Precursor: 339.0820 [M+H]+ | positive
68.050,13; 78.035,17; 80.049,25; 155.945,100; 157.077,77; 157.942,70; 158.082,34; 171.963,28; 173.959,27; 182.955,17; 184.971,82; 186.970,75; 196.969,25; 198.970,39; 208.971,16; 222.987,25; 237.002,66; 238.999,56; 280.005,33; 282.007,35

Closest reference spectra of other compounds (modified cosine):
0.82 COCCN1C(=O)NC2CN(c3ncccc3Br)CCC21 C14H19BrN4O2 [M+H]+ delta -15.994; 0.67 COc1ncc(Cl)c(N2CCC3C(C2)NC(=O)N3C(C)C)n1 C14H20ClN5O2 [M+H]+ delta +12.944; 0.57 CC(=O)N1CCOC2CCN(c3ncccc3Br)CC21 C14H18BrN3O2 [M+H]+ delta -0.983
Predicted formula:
C14H19BrN4O
Formula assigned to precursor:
C14H20BrN4O+
Can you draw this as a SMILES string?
c1ccc(Br)c(N2CCC3C(C2)NC(=O)N3C(C)C)n1
Which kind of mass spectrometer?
Bruker timsTOF Pro 2
Collision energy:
60 eV
Collision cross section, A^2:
163.6
